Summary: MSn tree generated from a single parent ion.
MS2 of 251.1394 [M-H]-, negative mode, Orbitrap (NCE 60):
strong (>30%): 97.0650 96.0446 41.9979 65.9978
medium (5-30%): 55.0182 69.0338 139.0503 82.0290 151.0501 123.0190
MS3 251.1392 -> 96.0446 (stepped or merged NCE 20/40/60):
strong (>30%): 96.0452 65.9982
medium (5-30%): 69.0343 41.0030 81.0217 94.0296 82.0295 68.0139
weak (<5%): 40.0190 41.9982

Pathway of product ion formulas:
C13H19N2O3- -(C8H13NO2)-> C5H6NO-
{"formula": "C13H20N2O3", "smiles": "Cc1noc(C)c1C(=O)NCC1(CO)CCCC1"}
